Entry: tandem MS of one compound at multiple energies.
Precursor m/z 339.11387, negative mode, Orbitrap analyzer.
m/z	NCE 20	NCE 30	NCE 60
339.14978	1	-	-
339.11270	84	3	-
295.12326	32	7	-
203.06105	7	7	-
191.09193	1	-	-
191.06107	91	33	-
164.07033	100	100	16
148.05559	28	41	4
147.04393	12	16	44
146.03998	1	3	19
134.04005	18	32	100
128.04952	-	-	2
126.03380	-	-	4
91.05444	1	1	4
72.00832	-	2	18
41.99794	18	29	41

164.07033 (C9H10NO2-) is most intense at low collision energy but is overtaken by 134.04005 (C8H5FN-) at high collision energy.
Question: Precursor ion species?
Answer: [M-H]-
Question: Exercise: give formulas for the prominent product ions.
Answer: 295.12326 C18H16FN2O-; 164.07033 C9H10NO2-; 148.05559 C9H7FN-; 147.04393 C9H7O2-; 146.03998 C9H5FN-; 134.04005 C8H5FN-; 72.00832 C2H2NO2-; 41.99794 CNO-
Question: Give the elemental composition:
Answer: C19H17FN2O3
Question: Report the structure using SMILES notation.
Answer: O=C(Cn1ccc2ccc(F)cc21)NC(Cc1ccccc1)C(=O)O
